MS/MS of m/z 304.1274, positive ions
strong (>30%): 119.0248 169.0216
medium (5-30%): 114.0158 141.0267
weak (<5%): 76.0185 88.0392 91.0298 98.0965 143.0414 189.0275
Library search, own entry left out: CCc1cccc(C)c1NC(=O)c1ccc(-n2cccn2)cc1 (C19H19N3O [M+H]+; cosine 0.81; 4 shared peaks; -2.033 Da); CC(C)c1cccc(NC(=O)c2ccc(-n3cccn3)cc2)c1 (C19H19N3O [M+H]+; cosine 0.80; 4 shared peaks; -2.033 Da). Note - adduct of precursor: [M+H]+. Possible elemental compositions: C15H20ClF2NO (-0.1 ppm), C8H22FN5O2S2 (+0.8 ppm), C10H17F4N3O3 (-1.6 ppm), C13H16F3N3O2 (+2.2 ppm), C16H15F2N3O (+6.0 ppm); 32 CHNOPSFCl formulas within 10 ppm. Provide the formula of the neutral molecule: C13H16F3N3O2. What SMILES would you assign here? O=C(Nc1ccc(C(F)(F)F)nc1)N1CCCC(O)CC1. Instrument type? Bruker timsTOF Pro 2. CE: 60 eV. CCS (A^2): 167.9.
